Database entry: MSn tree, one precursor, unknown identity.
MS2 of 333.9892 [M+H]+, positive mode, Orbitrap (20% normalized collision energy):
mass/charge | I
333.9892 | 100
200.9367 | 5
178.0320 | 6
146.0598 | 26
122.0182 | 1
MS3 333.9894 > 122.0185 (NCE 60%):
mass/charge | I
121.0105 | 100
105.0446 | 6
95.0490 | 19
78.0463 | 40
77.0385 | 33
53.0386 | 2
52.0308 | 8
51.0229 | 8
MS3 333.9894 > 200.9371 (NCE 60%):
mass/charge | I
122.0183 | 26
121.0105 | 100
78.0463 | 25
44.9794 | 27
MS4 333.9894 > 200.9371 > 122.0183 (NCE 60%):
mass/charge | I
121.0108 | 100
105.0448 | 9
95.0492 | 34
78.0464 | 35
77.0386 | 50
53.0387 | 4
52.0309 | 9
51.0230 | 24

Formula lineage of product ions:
C15H13BrNOS+ -(C8H7BrNO)-> C7H6S+
C15H13BrNOS+ -(C8H7NO)-> C7H6BrS+ -(Br)-> C7H6S+
Question: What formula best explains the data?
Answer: C15H12BrNOS
Question: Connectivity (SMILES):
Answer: Brc1ccc(SCCc2nc3ccccc3o2)cc1
